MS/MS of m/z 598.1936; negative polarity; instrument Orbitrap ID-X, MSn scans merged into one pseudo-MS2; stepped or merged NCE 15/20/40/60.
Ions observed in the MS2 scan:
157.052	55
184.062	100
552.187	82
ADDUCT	[M+HCOO]-
FORMULA	C26H23F4N9O
CLASS	Pyridinecarboxylic acids and derivatives
SMILES	N#CCC1(n2cc(-c3ncnc4[nH]ccc34)cn2)CN(C2CCN(C(=O)c3ccnc(C(F)(F)F)c3F)CC2)C1
NAME	Itacitinib
